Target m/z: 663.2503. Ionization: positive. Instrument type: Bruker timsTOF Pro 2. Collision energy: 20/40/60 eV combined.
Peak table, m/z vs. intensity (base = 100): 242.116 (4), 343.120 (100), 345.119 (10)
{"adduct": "[2M+Na]+", "formula": "C15H20N4O2S"}
